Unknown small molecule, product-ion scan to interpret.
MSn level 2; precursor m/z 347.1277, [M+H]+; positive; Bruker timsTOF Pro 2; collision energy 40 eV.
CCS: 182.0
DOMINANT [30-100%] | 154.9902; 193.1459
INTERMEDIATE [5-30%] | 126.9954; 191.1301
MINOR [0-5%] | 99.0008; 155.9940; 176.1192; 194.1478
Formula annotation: C17H19ClN4O2
Propose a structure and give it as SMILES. O=C(c1ccc(O)c(Cl)c1)N1CCC(c2n[nH]c(C3CC3)n2)CC1
